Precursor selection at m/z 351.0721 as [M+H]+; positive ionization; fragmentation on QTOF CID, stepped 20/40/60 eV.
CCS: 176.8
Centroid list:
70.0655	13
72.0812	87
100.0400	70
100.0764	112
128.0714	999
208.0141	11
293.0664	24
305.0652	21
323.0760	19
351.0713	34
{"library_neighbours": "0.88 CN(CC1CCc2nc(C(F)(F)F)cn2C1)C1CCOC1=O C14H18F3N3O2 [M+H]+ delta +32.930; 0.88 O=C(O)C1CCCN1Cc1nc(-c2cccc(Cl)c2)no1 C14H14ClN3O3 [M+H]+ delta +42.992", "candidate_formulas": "C14H14ClF3N2O3 (+0.9 ppm), C12H14Cl2F2N6 (+6.6 ppm), C11H14F4O8 (+6.7 ppm), C9H15ClN8O3S (-8.0 ppm); 130 CHNOPSFCl formulas within 10 ppm", "formula": "C14H14ClF3N2O3", "fragments": "128.0714 C6H10NO2+, 100.0764 C5H10NO+, 100.0400 C4H6NO2+, 72.0812 C4H10N+", "groups": "lactone, amide, tertiary amine, benzene ring, trifluoromethyl, aryl chloride", "smiles": "CN(CC(=O)Nc1ccc(Cl)c(C(F)(F)F)c1)C1CCOC1=O"}
